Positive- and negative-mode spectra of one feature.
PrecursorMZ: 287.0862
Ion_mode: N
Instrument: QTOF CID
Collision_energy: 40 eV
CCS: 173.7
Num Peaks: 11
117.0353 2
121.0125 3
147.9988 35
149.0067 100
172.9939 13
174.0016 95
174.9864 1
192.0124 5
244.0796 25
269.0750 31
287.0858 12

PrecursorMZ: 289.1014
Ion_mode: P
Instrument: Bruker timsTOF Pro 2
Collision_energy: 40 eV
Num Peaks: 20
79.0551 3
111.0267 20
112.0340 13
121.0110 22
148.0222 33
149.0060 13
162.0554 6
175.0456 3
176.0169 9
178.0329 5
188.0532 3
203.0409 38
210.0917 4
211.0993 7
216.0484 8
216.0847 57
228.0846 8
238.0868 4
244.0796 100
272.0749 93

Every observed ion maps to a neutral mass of 288.0935 from 287.0862 as [M-H]-, 288.0941 from 289.1014 as [M+H]+.
FORMULA	C15H16N2O2S
FRAGMENTS	from the [M-H]- precursor, 269.0750 C15H13N2OS-; 244.0796 C14H14NOS-; 174.0016 C9H4NOS-; 172.9939 C9H3NOS-
SMILES	NC(=O)c1cc(-c2csc(C3CCCC3)n2)ccc1O
NAME	5-(2-cyclopentyl-1,3-thiazol-4-yl)-2-hydroxybenzamide
